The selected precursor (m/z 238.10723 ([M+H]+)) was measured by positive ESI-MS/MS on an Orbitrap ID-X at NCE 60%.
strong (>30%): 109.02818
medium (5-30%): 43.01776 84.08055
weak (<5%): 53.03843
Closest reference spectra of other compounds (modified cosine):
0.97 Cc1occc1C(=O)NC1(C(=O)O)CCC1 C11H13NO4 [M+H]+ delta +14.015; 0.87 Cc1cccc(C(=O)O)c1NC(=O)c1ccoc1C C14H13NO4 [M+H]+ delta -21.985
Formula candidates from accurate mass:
C10H17F2NOS (+0.3 ppm), C12H15NO4 (-0.7 ppm), C6H16N5O3P (+3.7 ppm); 4 CHNOPSFCl formulas within 5 ppm
Predicted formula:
C12H15NO4
Which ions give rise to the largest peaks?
109.02818 C6H5O2+, 84.08055 C5H10N+, 53.03843 C4H5+, 43.01776 C2H3O+
What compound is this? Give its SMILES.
Cc1occc1C(=O)NC1(C(=O)O)CCCC1
